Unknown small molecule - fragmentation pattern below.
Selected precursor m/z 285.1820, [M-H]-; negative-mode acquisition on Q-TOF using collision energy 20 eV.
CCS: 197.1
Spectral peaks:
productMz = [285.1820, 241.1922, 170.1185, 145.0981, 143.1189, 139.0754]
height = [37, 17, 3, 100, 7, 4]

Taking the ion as [M-H]-, the neutral mass is 285.1820 + 1.0073 = 286.1893 Da.
Neutral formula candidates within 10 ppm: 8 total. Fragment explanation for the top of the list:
C14H26N2O4 +0.1 ppm, 97%
C15H22N6 -4.6 ppm, 0%
C12H23FN6O -8.6 ppm, 8%
C12H25F3N2O2 +8.6 ppm, 81%
C10H22N8O2 +9.4 ppm, 87%
In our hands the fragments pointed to C14H26N2O4: +0.1 ppm, RDBE 3.
Product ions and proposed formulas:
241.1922 C13H25N2O2-, loss of carbon dioxide (CO2)
170.1185 C9H16NO2-, loss of C5H9NO2
145.0981 C6H13N2O2-, loss of C8H12O2
143.1189 C7H15N2O-, loss of C7H10O3
139.0754 C8H11O2-, loss of C6H14N2O2
Here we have 2-{N-[2-(dimethylamino)ethyl]-3-(5-methyloxolan-2-yl)propanamido}acetic acid, C14H26N2O4, whose SMILES is CC1CCC(CCC(=O)N(CCN(C)C)CC(=O)O)O1.
